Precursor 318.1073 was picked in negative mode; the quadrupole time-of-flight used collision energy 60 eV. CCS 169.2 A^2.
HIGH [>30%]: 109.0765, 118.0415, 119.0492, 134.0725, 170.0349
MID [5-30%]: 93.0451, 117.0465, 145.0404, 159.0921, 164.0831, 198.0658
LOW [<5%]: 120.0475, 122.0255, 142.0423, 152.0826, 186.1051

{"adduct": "[M-H]-", "candidate_formulas": "C13H16F3N3O3 (+0.6 ppm), C10H23ClFN3O3S (+4.1 ppm), C12H21ClF3NO3 (-5.1 ppm), C15H17N3O5 (-7.0 ppm), C12H22N3O3PS (+8.2 ppm); 49 CHNOPSFCl formulas within 10 ppm", "formula": "C13H16F3N3O3", "fragments": "145.0404 C8H5N2O-, 134.0725 C7H8N3-, 118.0415 C6H4N3-, 109.0765 C6H9N2-, 93.0451 C5H5N2-", "smiles": "CC(C)c1cc(C(=O)N2CC(C(=O)O)C(C(F)(F)F)C2)n[nH]1"}
